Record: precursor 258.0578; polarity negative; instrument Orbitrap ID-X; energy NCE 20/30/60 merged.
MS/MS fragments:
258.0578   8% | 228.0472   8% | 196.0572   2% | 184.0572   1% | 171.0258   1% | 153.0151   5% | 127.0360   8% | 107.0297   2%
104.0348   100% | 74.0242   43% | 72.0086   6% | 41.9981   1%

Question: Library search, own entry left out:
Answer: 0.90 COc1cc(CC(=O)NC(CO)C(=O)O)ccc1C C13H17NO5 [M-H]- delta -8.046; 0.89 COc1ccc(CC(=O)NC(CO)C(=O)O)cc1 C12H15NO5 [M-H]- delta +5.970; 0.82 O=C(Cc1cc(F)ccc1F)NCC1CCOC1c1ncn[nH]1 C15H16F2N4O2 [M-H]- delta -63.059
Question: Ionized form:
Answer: [M-H]-
Question: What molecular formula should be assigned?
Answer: C11H11F2NO4
Question: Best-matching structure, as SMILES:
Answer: C(C(=O)NC(CO)C(=O)O)c1ccc(F)c(F)c1
